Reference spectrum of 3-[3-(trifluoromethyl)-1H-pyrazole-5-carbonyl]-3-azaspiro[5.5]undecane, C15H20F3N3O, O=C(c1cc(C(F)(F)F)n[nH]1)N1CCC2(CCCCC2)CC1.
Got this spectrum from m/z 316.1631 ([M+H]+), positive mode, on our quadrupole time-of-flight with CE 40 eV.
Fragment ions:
  (81.070 0.052)
  (95.086 0.056)
  (143.005 0.052)
  (154.160 0.113)
  (163.012 1.000)
  (180.039 0.036)
  (192.038 0.070)
  (316.164 0.186)
Ion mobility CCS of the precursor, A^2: 172.8
